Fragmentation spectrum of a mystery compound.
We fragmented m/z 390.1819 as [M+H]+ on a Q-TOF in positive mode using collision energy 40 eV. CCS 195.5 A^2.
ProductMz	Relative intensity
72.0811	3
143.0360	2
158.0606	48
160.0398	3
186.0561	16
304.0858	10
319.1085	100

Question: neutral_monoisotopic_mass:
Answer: 389.1739
Question: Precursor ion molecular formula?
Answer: C23H24N3O3+
Question: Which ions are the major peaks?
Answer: 319.1085 C19H15N2O3+; 186.0561 C11H8NO2+; 158.0606 C10H8NO+
Question: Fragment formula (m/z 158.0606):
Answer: C10H8NO+
Question: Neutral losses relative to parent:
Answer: C4H9N (pyrrolidine) to 319.1085
Question: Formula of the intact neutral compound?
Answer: C23H23N3O3
Question: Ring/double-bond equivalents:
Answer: 14
Question: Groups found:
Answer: amide; methoxy; benzene ring; pyridine; pyrrolidine
Question: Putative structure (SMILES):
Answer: COc1nc(C(=O)Nc2cccc(C)c2C(=O)N2CCCC2)cc2ccccc12
